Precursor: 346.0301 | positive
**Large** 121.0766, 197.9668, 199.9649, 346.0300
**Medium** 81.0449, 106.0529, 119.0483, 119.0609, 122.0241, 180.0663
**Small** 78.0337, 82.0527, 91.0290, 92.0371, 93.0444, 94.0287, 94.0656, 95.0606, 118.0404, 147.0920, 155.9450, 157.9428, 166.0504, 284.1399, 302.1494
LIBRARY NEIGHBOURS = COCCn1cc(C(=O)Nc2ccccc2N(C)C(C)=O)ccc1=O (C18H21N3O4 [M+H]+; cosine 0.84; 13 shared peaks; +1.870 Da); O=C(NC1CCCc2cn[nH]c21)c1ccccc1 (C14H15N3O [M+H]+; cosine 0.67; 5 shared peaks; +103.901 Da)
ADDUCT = [M+H]+
NEUTRAL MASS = 345.0225
FORMULA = C14H12BrN5O
PRECURSOR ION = C14H13BrN5O+
FRAGMENTS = 197.9668 C6H5BrN3+, 121.0766 C7H9N2+, 106.0529 C6H6N2+
GROUPS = pyridine; imidazole; aryl bromide
SMILES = Brc1cncc(-c2noc(C3CCCc4nccn43)n2)c1
INSTRUMENT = Bruker timsTOF Pro 2
COLLISION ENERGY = 20/40/60 eV combined
CCS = 177.5
